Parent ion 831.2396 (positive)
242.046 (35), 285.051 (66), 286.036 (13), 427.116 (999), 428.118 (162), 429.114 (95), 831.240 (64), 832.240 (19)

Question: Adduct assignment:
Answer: [2M+Na]+
Question: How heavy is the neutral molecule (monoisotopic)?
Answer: 404.1251
Question: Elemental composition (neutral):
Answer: C19H21ClN4O4
Question: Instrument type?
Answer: Bruker timsTOF Pro 2
Question: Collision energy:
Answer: stepped 20/40/60 eV
Question: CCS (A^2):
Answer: 283.6
